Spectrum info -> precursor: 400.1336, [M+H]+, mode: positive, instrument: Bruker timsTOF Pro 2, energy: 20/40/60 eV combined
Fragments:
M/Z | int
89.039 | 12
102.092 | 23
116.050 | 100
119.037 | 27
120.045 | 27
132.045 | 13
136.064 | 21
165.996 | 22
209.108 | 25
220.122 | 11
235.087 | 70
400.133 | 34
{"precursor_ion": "C20H22N3O4S+", "formula": "C20H21N3O4S", "smiles": "C(=O)(NCC1CCCO1)c1ccccc1NS(=O)(=O)Cc1ccc(C#N)cc1"}
